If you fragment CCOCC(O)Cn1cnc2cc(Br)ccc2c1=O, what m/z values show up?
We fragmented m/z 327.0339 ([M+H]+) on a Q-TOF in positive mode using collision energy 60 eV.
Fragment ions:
- > 30 %: 146.048 [C8H6N2O+]; 169.960; 197.956; 207.940 [C8H3BrNO+]; 224.967 [C8H6BrN2O+]
- 5–30 %: 118.053 [C7H6N2+]; 119.037; 142.950; 154.950; 179.945; 181.961; 206.956 [C8H4BrN2+]
Ion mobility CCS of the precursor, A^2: 164.1
